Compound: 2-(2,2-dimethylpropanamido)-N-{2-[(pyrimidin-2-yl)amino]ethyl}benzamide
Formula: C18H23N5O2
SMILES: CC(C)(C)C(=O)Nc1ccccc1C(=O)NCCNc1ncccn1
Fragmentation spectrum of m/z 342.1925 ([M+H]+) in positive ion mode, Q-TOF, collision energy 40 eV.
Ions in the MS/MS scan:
120.0456 7 C7H6NO+
122.0722 34 C6H8N3+
139.0990 3 C6H11N4+
145.0896 2 C10H11N+
160.1130 8 C11H14N+
204.1027 100 C12H14NO2+
Collision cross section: 178.6
